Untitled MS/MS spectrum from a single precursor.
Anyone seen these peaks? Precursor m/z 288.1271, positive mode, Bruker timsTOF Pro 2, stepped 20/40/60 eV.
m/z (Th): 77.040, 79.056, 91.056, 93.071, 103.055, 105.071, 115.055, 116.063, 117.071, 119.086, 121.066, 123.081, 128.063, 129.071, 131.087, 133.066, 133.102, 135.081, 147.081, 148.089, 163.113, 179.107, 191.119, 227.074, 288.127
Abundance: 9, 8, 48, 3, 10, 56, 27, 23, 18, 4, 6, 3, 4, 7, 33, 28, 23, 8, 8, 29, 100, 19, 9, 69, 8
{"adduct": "[M+H]+", "formula": "C13H21NO4S", "smiles": "COc1cc(C)c(S(=O)(=O)NCCO)cc1C(C)C"}
